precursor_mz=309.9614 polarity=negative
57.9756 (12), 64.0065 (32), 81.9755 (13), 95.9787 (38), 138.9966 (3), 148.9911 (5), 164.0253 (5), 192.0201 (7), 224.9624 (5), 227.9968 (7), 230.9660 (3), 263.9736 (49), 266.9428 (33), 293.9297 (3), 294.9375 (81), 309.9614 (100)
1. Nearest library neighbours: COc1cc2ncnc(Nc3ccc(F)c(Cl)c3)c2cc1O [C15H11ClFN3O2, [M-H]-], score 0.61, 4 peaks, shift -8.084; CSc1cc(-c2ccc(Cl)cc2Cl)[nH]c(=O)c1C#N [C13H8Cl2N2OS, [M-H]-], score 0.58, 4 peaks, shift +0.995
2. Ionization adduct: [M-H]-
3. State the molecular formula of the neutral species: C12H7Cl2N3OS
4. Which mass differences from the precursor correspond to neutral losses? CH3 (a methyl radical) to 294.9375
5. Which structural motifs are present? nitrile; thioether; benzene ring; pyrimidine; aryl chloride
6. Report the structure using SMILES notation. CSc1nc(-c2ccc(Cl)cc2Cl)[nH]c(=O)c1C#N
7. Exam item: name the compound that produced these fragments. 2-(2,4-dichlorophenyl)-4-hydroxy-6-(methylsulfanyl)-5-pyrimidinecarbonitrile
8. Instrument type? Orbitrap ID-X, MSn scans merged into one pseudo-MS2
9. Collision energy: NCE 20/40/45/60 merged
